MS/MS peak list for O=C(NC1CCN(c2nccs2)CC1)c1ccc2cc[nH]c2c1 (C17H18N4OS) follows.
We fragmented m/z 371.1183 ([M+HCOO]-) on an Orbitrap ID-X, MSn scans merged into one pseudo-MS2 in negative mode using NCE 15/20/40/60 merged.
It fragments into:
strong (>30%): 116.050 325.113
medium (5-30%): 159.056 267.125
weak (<5%): 141.046 44.998 115.043
